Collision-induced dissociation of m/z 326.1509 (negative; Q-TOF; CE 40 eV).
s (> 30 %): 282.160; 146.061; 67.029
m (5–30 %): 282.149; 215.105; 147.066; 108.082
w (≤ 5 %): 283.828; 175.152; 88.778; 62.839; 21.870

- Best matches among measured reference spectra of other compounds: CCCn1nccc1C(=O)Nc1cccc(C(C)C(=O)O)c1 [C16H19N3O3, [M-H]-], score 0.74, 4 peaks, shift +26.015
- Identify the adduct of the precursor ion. [M-H]-
- Proposed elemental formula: C18H21N3O3
- Determine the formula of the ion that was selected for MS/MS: C18H20N3O3-
- Give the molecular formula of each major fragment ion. 282.160 C17H20N3O-; 146.061 C9H8NO-; 108.082 C7H10N-; 67.029 C3H3N2-
- Detected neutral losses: CO2 (carbon dioxide) to 282.160
- Total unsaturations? 10
- Please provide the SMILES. CC(C(=O)O)c1cccc(NC(=O)c2ccnn2C2CCCC2)c1
